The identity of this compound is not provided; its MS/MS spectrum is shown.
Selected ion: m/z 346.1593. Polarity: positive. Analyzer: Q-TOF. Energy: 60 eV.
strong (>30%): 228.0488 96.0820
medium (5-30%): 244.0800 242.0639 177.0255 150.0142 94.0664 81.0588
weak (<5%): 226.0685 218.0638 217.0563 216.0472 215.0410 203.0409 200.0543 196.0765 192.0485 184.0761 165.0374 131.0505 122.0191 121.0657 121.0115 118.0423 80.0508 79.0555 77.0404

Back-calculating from [M+H]+, 346.1593 - 1.0073 yields a neutral mass of 345.1520 Da.
Taking C18H23N3O2S from the 59 candidates at 10 ppm (+2.7 ppm error, RDBE 9).
Product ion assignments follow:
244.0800 C14H14NOS+, loss of C4H10N2O
228.0488 C13H10NOS+, loss of C5H14N2O
177.0255 C9H7NOS+, loss of C9H17N2O
96.0820 C6H10N+, loss of C12H14N2O2S
94.0664 C6H8N+, loss of C12H16N2O2S
Matched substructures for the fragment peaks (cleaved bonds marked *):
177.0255 *Oc1ccccc1-c1csc(*)n1
96.0820 *CN1CCC(*)CC1
94.0664 *CN1CCC(*)CC1
The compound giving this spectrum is 2-{4-[4-(2-methoxyphenyl)-1,3-thiazol-2-yl]piperidin-1-yl}-N-methylacetamide, C18H23N3O2S, SMILES CNC(=O)CN1CCC(c2nc(-c3ccccc3OC)cs2)CC1.
